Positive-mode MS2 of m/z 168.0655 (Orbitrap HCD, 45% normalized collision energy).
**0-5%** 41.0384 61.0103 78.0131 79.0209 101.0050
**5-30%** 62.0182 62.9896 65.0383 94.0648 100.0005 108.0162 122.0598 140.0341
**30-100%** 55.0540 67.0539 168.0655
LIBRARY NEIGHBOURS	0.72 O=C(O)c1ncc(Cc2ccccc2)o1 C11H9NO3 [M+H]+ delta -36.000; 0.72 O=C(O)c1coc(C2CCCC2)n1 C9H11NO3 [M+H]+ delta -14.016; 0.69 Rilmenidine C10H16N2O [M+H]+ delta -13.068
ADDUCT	[M+H]+
FORMULA	C8H9NO3
FRAGMENTS	140.0341 C6H6NO3+; 122.0598 C7H8NO+; 94.0648 C6H8N+; 55.0540 C4H7+; 41.0384 C3H5+
SMILES	O=C(O)c1coc(C2CCC2)n1
